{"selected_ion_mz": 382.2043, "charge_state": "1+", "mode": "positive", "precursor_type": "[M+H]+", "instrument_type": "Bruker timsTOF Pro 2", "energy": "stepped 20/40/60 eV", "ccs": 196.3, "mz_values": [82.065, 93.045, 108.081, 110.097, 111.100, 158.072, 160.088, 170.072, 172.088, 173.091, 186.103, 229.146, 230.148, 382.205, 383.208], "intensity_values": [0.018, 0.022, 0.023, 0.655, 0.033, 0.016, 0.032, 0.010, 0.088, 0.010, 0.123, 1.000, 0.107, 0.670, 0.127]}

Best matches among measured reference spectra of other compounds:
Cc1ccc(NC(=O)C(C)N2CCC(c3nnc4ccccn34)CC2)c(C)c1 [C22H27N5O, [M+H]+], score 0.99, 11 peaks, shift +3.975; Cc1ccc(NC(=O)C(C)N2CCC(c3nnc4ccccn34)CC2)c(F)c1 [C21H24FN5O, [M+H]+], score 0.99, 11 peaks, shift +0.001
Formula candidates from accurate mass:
C12H27N7O7 (-0.5 ppm), C21H24FN5O (+1.4 ppm), C20H28FNO5 (+4.9 ppm), C12H27F4N5O4 (-7.6 ppm); 51 CHNOPSFCl formulas within 10 ppm
Formula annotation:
C21H24FN5O
Write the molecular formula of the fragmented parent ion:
C21H25FN5O+
What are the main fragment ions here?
110.097 C7H12N+
Can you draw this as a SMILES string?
Cc1ccc(NC(=O)C(C)N2CCC(c3nnc4ccccn34)CC2)cc1F
